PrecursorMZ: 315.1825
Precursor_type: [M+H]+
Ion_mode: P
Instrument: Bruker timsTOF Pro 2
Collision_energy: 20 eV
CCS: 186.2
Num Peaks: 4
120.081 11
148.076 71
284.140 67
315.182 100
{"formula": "C17H22N4O2", "precursor_ion": "C17H23N4O2+", "fragments": "284.140 C16H18N3O2+, 148.076 C9H10NO+, 120.081 C8H10N+", "smiles": "CNC(=O)c1ccc(CNc2nnc(CC3CCCC3)o2)cc1"}
